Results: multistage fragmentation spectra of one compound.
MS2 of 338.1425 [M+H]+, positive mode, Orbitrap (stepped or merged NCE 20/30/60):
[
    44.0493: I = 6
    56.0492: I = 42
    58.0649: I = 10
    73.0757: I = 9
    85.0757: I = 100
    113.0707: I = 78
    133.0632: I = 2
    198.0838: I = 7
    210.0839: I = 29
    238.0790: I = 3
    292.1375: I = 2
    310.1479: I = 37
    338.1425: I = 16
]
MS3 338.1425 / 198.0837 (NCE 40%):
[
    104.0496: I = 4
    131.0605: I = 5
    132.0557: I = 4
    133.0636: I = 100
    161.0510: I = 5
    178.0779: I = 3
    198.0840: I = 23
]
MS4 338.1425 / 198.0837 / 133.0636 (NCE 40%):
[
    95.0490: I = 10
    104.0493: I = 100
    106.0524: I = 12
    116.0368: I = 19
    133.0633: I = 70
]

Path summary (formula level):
C15H18F2N5O2+, minus C6H8N2O2 gives C9H10F2N3+, minus C2H3F2 gives C7H7N3+
Question: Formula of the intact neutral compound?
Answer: C15H17F2N5O2
Question: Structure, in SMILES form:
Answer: O=C1CN(CC(=O)Nc2nn(CC(F)F)c3ccccc23)CCN1
